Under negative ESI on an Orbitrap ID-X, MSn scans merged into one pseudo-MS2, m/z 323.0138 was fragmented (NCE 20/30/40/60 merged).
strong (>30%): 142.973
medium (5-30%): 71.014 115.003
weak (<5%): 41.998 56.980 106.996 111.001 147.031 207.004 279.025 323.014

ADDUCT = [M-H]-
NEUTRAL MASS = 324.0223
FORMULA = C15H13ClO4S
FRAGMENTS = 279.025 C14H12ClO2S-, 142.973 C6H4ClS-, 71.014 C3H3O2-
GROUPS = carboxylic acid, lactone, thioether, benzene ring, aryl chloride
SMILES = O=C1OC2C3CC(C2Sc2ccc(Cl)cc2)C(C(=O)O)C13
